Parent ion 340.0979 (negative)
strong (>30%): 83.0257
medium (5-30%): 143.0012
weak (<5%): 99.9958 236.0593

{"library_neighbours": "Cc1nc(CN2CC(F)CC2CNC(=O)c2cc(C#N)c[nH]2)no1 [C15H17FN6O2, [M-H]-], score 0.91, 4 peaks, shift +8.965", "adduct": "[M-H]-", "formula": "C14H17ClFN5O2", "fragments": "99.9958 C4H3ClN-", "smiles": "Cc1nc(CN2CC(F)CC2CNC(=O)c2cc(Cl)c[nH]2)no1", "instrument": "Bruker timsTOF Pro 2", "collision_energy": "40 eV", "ccs": "177.2"}
